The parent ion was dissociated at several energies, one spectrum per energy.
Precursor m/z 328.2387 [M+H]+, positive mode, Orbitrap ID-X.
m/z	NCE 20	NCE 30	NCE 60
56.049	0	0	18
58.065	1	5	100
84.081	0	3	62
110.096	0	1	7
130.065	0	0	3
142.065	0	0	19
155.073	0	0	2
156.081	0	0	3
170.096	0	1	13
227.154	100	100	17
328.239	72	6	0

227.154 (C15H19N2+) dominates at low energy and 58.065 (C3H8N+) at high energy.
1. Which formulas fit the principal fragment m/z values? 227.154 C15H19N2+, 170.096 C12H12N+, 142.065 C10H8N+, 84.081 C5H10N+, 58.065 C3H8N+, 56.049 C3H6N+
2. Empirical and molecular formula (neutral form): C20H29N3O
3. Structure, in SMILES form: CCC(C)NC(=O)C(C)N1CCC(c2c[nH]c3ccccc23)CC1
